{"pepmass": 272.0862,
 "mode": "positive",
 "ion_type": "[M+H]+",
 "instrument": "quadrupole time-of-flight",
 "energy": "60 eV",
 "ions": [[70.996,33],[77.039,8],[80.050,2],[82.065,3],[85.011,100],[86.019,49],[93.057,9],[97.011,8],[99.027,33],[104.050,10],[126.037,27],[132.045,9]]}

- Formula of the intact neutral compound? C14H13N3OS
- SMILES: CCc1csc(Cn2ncc3ccccc3c2=O)n1
- Molecule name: 2-[(4-ethyl-1,3-thiazol-2-yl)methyl]-1,2-dihydrophthalazin-1-one
